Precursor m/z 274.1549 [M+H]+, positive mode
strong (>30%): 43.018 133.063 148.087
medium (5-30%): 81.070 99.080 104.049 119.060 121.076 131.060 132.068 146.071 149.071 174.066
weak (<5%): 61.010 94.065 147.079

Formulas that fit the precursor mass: C15H19N3O2 (-0.4 ppm), C10H20ClN7 (+2.8 ppm), C10H19F4N3O (+4.4 ppm), C12H20FN3O3 (-4.6 ppm); 8 CHNOPSFCl formulas within 5 ppm. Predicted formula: C15H19N3O2. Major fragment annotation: 148.087 C8H10N3+, 146.071 C8H8N3+, 133.063 C7H7N3+, 131.060 C8H7N2+, 43.018 C2H3O+. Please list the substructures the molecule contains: amide, benzene ring, pyrazole. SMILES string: Cc1cc(NC(=O)C2OC(C)CC2C)cc2[nH]ncc12. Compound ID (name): 3,5-dimethyl-N-(4-methyl-1H-indazol-6-yl)oxolane-2-carboxamide. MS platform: Orbitrap ID-X. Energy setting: NCE 60%.
